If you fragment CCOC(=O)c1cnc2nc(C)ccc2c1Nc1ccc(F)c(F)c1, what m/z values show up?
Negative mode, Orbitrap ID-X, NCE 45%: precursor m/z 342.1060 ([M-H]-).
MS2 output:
270.0845 (999)(C15H10F2N3-)  268.0688 (449)(C15H8F2N3-)  296.0640 (236)(C16H8F2N3O-)  342.1065 (146)(C18H14F2N3O2-)  250.0784 (69)(C15H9FN3-)  267.0612 (44)  189.1026 (42)(C11H13N2O-)
